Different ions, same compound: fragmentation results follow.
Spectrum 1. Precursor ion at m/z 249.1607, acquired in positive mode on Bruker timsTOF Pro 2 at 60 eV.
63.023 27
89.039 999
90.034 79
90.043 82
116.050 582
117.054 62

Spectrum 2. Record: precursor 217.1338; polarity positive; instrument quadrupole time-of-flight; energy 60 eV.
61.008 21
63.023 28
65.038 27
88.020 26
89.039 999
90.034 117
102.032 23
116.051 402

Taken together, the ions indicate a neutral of 248.1534 from 249.1607 as [M+H]+, 248.1527 from 217.1338 as [M+H-CH3OH]+.
What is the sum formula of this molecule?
C14H20N2O2
Main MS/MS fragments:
from the [M+H]+ precursor, 116.050 C8H6N+; 89.039 C7H5+
Inferred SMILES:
COCCN(CCOC)Cc1cccc(C#N)c1
Compound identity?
3-{[bis(2-methoxyethyl)amino]methyl}benzonitrile
